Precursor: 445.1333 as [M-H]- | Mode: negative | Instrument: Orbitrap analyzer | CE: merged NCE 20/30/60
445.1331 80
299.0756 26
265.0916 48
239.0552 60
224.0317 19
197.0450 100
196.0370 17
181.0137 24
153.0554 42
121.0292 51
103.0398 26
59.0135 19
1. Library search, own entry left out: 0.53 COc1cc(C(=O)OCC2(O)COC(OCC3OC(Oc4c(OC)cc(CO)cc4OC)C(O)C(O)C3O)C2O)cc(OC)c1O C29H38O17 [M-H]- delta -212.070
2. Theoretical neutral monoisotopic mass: 446.1424
3. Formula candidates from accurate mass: C13H28Cl2F4N6S (-0.8 ppm), C19H28ClF4O3P (+1.1 ppm), C17H28F2O9S (-3.7 ppm), C12H27Cl2F3N6O4 (-3.8 ppm), C19H26O12 (-4.1 ppm); 137 CHNOPSFCl formulas within 5 ppm
4. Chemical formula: C19H26O12
5. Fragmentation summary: 265.0916 C10H17O8-; 239.0552 C11H11O6-; 197.0450 C9H9O5-; 153.0554 C8H9O3-; 121.0292 C7H5O2-
6. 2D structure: COc1cc(C(=O)OCC2OC(OC(C)(C)C(=O)O)C(O)C(O)C2O)cc(OC)c1O
